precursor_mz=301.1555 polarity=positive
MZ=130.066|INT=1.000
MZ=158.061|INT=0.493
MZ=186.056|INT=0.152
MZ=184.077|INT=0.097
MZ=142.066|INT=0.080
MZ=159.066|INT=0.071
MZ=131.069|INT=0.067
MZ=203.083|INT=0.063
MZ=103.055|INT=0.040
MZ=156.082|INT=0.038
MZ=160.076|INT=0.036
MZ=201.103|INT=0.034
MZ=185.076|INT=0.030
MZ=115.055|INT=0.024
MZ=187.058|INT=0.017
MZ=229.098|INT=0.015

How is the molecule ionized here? [M+H]+
What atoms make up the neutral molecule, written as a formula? C17H20N2O3
Major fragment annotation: 186.056 C11H8NO2+, 158.061 C10H8NO+, 130.066 C9H8N+
What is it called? 3-methyl-2-oxo-N-[(1s,3s)-3-(methoxymethyl)cyclobutyl]-1,2-dihydroquinoline-4-carboxamide
Give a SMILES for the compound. COCC1CC(NC(=O)c2c(C)c(=O)[nH]c3ccccc23)C1
Which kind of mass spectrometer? Bruker timsTOF Pro 2
Which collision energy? 40 eV
CCS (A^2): 172.3
